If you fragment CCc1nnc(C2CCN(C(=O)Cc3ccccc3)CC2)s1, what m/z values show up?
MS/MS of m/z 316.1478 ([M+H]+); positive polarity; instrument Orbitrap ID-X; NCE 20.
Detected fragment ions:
strong (>30%): 316.148 [C17H22N3OS+] 198.106 [C9H16N3S+]
medium (5-30%): 298.137 [C17H20N3S+] 91.054 [C7H7+]
